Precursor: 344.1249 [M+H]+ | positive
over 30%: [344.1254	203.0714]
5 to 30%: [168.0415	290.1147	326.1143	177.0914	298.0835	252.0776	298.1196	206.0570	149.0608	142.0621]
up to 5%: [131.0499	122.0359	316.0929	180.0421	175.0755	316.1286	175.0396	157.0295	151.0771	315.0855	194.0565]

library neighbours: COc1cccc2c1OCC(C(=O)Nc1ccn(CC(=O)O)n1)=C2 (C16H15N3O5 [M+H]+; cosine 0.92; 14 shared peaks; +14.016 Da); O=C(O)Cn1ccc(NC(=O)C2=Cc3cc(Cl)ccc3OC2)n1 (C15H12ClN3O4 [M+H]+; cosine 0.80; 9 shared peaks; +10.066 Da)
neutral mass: 343.1168
formula: C17H17N3O5
rdbe: 11
smiles: CCOc1cccc2c1OCC(C(=O)Nc1ccn(CC(=O)O)n1)=C2
instrument: Bruker timsTOF Pro 2
collision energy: 20 eV
ccs: 189.6
